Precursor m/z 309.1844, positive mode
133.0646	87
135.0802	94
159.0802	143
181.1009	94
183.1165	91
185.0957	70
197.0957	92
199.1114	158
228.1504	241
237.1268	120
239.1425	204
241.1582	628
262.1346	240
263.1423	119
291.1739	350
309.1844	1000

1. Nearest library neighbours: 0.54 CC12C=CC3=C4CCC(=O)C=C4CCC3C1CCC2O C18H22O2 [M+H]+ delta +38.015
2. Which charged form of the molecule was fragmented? [M+H]+
3. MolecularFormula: C21H24O2
4. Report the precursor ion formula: C21H25O2+
5. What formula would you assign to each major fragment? 291.1739 C21H23O+, 241.1582 C17H21O+, 228.1504 C16H20O+
6. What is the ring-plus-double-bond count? 10
7. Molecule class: Steroids and steroid derivatives / Estrane steroids
8. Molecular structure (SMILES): C#CC1(O)CCC2C3CCC4=CC(=O)CCC4=C3C=CC21CC
9. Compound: Gestrinone
10. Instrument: Orbitrap ID-X
11. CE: NCE 30
